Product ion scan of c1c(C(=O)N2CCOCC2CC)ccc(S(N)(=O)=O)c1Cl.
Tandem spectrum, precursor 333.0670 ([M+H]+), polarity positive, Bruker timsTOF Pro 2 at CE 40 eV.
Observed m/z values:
idx, Ion m/z, Relative intensity %, Annotation
1, 98.9998, 6, 
2, 108.9831, 6, C6H2Cl+
3, 126.0120, 6, C6H5ClN+
4, 142.9870, 5, 
5, 154.0060, 19, C7H5ClNO+
6, 154.9896, 52, 
7, 172.9458, 7, C6H2ClO2S+
8, 217.9675, 100, C7H5ClNO3S+
9, 261.0104, 6, C9H10ClN2O3S+
